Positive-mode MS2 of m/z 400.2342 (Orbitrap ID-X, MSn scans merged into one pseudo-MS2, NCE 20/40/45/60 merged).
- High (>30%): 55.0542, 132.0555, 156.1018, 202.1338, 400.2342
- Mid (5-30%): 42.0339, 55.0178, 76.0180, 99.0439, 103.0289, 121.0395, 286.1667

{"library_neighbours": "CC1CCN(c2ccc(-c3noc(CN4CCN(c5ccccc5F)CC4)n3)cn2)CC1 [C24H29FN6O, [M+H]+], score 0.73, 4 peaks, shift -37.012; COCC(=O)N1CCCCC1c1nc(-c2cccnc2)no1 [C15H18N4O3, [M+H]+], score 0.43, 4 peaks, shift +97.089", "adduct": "[M+H]+", "neutral_mass": "399.2270", "formula": "C21H29N5O3", "precursor_ion": "C21H30N5O3+", "class": "Organoheterocyclic compounds / Azaspirodecane derivatives", "groups": "tertiary amine, pyridine, piperidine", "smiles": "C1CC(C)CN(c2ccc(-c3noc(CN4CCC5(CC4)OCCO5)n3)cn2)C1"}
